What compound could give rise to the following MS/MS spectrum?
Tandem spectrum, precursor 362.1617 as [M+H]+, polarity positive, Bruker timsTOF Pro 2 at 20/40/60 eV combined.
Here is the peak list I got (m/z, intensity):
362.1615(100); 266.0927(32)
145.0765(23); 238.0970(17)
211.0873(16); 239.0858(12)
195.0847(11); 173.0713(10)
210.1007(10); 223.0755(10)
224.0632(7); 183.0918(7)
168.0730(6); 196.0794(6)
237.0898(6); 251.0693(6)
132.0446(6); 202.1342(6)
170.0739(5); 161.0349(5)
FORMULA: C20H19N5O2
SMILES: Cc1ncn(Cc2cccc(NC(=O)c3cc(-c4ccco4)[nH]n3)c2)c1C
NAME: N-{3-[(4,5-dimethyl-1H-imidazol-1-yl)methyl]phenyl}-5-(furan-2-yl)-1H-pyrazole-3-carboxamide
